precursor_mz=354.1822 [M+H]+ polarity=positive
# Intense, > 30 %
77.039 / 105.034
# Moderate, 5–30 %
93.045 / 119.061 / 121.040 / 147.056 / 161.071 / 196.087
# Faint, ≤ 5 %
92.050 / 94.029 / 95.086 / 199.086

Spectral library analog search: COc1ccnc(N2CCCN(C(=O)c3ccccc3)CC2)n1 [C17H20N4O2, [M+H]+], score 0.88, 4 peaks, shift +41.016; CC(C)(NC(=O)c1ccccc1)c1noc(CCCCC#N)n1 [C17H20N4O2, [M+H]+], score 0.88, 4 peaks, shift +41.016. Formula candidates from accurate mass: C17H24FN3O4 (-0.5 ppm), C20H23N3O3 (+2.8 ppm), C14H25F2N3O5 (-3.7 ppm), C11H28N7O2PS (-3.8 ppm); 45 CHNOPSFCl formulas within 10 ppm. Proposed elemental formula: C20H23N3O3. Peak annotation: 147.056 C8H7N2O+; 105.034 C7H5O+; 77.039 C6H5+. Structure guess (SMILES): CC(C(=O)Nc1ccc(NC(=O)c2ccccc2)nc1)C1CCOCC1. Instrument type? Bruker timsTOF Pro 2. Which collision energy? 60 eV. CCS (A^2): 197.7.
